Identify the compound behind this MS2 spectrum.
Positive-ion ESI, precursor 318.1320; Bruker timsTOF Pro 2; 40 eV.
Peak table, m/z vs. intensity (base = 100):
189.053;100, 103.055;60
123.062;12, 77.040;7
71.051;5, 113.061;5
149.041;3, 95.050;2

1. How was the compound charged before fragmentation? [M+H]+
2. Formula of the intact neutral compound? C15H18F3NO3
3. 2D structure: FC(F)(F)Oc1ccc(C(C)NC(=O)CC2CCCO2)cc1
4. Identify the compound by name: 2-(oxolan-2-yl)-N-{1-[4-(trifluoromethoxy)phenyl]ethyl}acetamide
